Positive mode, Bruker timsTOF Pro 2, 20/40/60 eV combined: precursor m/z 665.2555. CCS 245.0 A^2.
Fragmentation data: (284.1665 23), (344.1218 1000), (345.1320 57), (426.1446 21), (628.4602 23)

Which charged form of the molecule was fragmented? [2M+Na]+. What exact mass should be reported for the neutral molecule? 321.1325. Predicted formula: C15H19N3O5. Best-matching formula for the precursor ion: C30H38N6NaO10+. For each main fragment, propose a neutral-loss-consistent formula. 344.1218 C15H19N3NaO5+.
